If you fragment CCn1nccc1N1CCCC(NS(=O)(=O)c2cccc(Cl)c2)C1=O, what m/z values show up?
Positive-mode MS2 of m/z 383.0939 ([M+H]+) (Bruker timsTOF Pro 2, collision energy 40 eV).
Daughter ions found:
m=83.048 i=4 C5H7O+ / m=96.056 i=5 C4H6N3+ / m=111.001 i=8 / m=113.072 i=10 C5H9N2O+ / m=124.088 i=19 C6H10N3+ / m=135.080 i=5 / m=136.088 i=100 / m=138.103 i=4 C7H12N3+ / m=151.099 i=15 / m=152.070 i=7 / m=158.967 i=9 C6H4ClOS+ / m=164.119 i=24 C9H14N3+ / m=174.962 i=6 C6H4ClO2S+ / m=179.093 i=12 C8H11N4O+ / m=180.101 i=27 / m=207.124 i=4 C10H15N4O+ / m=208.131 i=3 / m=244.020 i=4 C10H11ClNO2S+ / m=383.094 i=7 C16H20ClN4O3S+
